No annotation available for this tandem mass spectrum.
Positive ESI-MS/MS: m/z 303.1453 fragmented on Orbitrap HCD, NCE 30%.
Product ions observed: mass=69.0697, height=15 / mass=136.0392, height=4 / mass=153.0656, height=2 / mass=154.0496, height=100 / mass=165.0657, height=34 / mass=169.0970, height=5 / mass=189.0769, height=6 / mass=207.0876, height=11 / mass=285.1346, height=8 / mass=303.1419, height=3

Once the [M+H]+ adduct is accounted for, M = 303.1453 - 1.0073 = 302.1380 Da.
17 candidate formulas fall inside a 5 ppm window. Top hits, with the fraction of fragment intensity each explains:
C15H18N4O3 +0.4 ppm, 100%
C13H20F2N4S +1.2 ppm, 62%
C10H21F3N4OS -2.6 ppm, 66%
C12H19FN4O4 -3.3 ppm, 91%
Most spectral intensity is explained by C15H18N4O3; it sits at +0.4 ppm with RDBE 9.
Main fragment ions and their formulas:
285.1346 C15H17N4O2+, loss of water (H2O)
207.0876 C9H11N4O2+, loss of C6H8O
189.0769 C9H9N4O+, loss of C6H10O2
165.0657 C8H9N2O2+, loss of C7H10N2O
69.0697 C5H9+, loss of C10H10N4O3
Observed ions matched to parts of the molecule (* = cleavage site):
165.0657 *CNC(=O)c1coc(C2CC2)n1
69.0697 *C1CCCC1
With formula C15H18N4O3, the structure that explains the spectrum is O=C(NCc1noc(C2CCCC2)n1)c1coc(C2CC2)n1.
